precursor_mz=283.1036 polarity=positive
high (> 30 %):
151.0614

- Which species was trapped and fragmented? [M+H]+
- Give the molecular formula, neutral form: C11H14N4O5
- Observed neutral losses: C5H8O4 (an anhydropentose) to 151.0614
- Which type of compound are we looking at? Nucleosides, nucleotides, and analogues > Purine nucleosides
- Please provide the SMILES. Cn1cnc2c(ncn2C2OC(CO)C(O)C2O)c1=O
- Common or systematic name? 1-Methylinosine
- Instrument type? Orbitrap ID-X
- Collision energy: NCE 20%
